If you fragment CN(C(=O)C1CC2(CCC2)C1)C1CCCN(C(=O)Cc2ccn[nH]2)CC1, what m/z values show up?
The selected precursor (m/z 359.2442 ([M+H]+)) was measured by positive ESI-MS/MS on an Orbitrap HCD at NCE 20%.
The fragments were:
major: 359.2438, 237.1711
moderate: 251.2119, 206.1289
minor: 98.0963
